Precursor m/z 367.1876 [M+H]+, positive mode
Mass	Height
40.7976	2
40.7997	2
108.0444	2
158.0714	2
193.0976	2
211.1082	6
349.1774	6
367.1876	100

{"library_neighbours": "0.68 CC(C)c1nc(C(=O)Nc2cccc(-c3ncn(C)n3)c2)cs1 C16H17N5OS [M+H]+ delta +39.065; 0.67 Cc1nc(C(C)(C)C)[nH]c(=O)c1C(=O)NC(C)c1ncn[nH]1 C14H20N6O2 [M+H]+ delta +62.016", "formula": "C19H22N6O2", "smiles": "CC1Cc2c(C(=O)NCc3cccnc3-n3ccnc3)nn(C)c2C(C)O1", "instrument": "Orbitrap ID-X", "collision_energy": "NCE 20%"}
